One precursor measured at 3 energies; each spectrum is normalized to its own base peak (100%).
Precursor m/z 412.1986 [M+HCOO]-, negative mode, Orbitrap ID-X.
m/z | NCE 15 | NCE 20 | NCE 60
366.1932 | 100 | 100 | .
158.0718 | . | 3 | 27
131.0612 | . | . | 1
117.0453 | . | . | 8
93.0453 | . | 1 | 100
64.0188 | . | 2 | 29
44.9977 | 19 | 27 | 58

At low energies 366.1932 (C20H24N5O2-) dominates the spectrum; 93.0453 (C5H5N2-) does so at high energies.
What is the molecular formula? C20H25N5O2. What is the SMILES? Cc1c(C(=O)NC2CCN(C(=O)C3CC3)CC2C)cnn1-c1ccncc1.
